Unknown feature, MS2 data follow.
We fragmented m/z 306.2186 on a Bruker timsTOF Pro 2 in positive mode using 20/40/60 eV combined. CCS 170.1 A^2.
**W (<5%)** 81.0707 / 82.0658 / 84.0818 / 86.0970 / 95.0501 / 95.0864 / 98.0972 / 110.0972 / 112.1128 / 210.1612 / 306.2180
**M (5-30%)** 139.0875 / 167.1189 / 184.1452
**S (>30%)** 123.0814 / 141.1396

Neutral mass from [M+H]+: 306.2186 - 1.0073 = 305.2113 Da.
Elemental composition C17H27N3O2 (+3.3 ppm, RDBE 6), picked from 10 formulas within 10 ppm.
Consistent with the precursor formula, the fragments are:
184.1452 C9H18N3O+, loss of C8H10O
167.1189 C9H15N2O+, loss of C8H13NO
141.1396 C8H17N2+, loss of C9H11NO2
139.0875 C7H11N2O+, loss of C10H17NO
123.0814 C8H11O+, loss of C9H17N3O
95.0864 C7H11+, loss of C10H17N3O2
86.0970 C5H12N+, loss of C12H16N2O2
84.0818 C5H10N+, loss of C12H18N2O2
Fragmentation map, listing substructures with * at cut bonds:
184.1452 *NC(=O)N1CCCN(C2CC2)CC1
167.1189 *C(=O)N1CCCN(C2CC2)CC1
141.1396 *N1CCCN(C2CC2)CC1
123.0814 *C(C)c1cc(C)oc1C
Match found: C17H27N3O2 / Cc1cc(C(C)NC(=O)N2CCCN(C3CC3)CC2)c(C)o1
